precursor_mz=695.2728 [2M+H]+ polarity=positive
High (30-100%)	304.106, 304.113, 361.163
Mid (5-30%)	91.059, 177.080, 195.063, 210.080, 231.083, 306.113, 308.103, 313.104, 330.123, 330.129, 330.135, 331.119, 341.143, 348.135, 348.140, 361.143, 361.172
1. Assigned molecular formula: C19H19F2NO3
2. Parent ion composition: C38H39F4N2O6+
3. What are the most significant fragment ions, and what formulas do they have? 348.140 C19H20F2NO3+, 306.113 C19H16NO3+
4. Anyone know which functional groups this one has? amide, alcohol, benzene ring
5. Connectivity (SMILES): O=C(NCc1cccc(CO)c1)C1Cc2ccccc2OC1C(F)F
6. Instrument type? Bruker timsTOF Pro 2
7. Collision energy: 20/40/60 eV combined
